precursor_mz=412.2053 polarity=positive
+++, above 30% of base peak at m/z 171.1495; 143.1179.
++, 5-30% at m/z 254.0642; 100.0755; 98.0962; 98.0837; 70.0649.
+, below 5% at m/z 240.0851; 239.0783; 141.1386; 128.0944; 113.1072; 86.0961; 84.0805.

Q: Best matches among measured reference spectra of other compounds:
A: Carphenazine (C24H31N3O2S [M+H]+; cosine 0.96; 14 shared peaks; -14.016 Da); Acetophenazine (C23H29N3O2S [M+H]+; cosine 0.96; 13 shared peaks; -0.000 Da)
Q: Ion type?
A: [M+H]+
Q: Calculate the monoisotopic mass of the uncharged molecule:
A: 411.1980
Q: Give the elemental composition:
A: C23H29N3O2S
Q: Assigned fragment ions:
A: 171.1495 C9H19N2O+; 143.1179 C7H15N2O+; 100.0755 C5H10NO+
Q: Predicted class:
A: Organoheterocyclic compounds > Benzothiazines > Phenothiazines
Q: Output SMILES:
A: CC(=O)c1ccc2c(c1)N(CCCN1CCN(CCO)CC1)c1ccccc1S2
Q: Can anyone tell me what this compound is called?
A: Acetophenazine
Q: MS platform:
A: Orbitrap ID-X
Q: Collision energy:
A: 45% (normalized)
